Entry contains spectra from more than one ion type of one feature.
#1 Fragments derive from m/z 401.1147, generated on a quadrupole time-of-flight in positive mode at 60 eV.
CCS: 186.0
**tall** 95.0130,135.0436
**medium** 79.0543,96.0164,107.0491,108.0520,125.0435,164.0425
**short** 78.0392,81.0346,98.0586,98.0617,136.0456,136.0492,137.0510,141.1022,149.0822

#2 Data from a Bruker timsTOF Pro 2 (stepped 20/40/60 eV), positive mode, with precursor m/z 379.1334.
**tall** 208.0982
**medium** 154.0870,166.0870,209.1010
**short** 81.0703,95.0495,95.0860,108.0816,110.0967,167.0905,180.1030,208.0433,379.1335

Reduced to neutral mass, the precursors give 378.1255 from 401.1147 as [M+Na]+, 378.1261 from 379.1334 as [M+H]+.
1. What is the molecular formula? C18H22N2O5S
2. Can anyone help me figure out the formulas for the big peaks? from the [M+Na]+ precursor, 135.0436 C8H7O2+; 107.0491 C7H7O+; 95.0130 C5H3O2+; 81.0346 C5H5O+; 79.0543 C6H7+
3. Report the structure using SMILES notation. CS(=O)(=O)c1cccc(NC(=O)CCN2C(=O)C3CCCCC3C2=O)c1
4. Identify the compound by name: 3-(1,3-dioxo-octahydro-1H-isoindol-2-yl)-N-(3-methanesulfonylphenyl)propanamide
